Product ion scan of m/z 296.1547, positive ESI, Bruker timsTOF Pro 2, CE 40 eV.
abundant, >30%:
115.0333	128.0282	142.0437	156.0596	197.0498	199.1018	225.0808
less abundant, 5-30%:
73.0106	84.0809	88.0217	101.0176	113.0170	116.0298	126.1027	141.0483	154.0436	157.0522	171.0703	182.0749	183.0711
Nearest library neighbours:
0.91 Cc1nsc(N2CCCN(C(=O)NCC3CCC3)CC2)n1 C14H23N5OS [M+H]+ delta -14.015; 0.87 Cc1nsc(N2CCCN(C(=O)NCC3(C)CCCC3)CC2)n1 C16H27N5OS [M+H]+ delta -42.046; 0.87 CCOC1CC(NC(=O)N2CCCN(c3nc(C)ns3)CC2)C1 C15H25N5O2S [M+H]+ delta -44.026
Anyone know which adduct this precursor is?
[M+H]+
Mass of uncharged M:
295.1467
Which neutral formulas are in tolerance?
C14H27Cl2NO (+1.5 ppm), C13H21N5OS (+2.5 ppm), C12H23ClFN3O2 (+3.9 ppm), C15H22ClN3O (+7.7 ppm), C17H23ClFN (-9.8 ppm); 19 CHNOPSFCl formulas within 10 ppm
Neutral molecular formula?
C13H21N5OS
For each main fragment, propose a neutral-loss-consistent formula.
225.0808 C9H13N4OS+, 199.1018 C8H15N4S+, 197.0498 C7H9N4OS+, 156.0596 C6H10N3S+, 142.0437 C5H8N3S+, 141.0483 C6H9N2S+, 128.0282 C4H6N3S+, 101.0176 C3H5N2S+
Functional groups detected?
urea
Connectivity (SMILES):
Cc1nsc(N2CCCN(C(=O)NCC3CC3)CC2)n1
Name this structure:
N-(cyclopropylmethyl)-4-(3-methyl-1,2,4-thiadiazol-5-yl)-1,4-diazepane-1-carboxamide
